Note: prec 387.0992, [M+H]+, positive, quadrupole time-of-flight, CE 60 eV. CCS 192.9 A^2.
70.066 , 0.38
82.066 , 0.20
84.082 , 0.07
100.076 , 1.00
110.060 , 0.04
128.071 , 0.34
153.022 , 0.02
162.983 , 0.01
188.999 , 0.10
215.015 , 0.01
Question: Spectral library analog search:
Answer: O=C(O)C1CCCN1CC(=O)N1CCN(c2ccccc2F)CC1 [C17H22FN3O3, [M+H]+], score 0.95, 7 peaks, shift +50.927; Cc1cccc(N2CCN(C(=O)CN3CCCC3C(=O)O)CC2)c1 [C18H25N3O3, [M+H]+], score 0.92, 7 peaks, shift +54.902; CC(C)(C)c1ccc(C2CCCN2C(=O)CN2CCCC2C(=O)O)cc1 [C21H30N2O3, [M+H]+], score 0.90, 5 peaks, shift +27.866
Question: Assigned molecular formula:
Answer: C16H20Cl2N4O3
Question: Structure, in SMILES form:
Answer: C1CN(C(=O)CN2CCCC2C(=O)O)CCN1c1ncc(Cl)cc1Cl
